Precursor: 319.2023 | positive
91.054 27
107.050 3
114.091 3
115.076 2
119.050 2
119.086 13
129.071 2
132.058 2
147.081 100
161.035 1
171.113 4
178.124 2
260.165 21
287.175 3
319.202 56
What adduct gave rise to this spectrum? [M+H]+
Which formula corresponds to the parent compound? C18H26N2O3
Major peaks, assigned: 260.165 C16H22NO2+, 171.113 C8H15N2O2+, 147.081 C10H11O+, 119.086 C9H11+, 91.054 C7H7+
To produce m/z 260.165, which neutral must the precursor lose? C2H5NO
Which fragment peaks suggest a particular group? 91.054 = benzyl/tropylium
Identify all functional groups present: amide, methoxy, tertiary amine, benzene ring, pyrrolidine
2D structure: CNC(=O)C1(COC)CCCN1Cc1ccccc1OC1CC1
Instrument: Bruker timsTOF Pro 2
CE: 20 eV
Collision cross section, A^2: 173.3
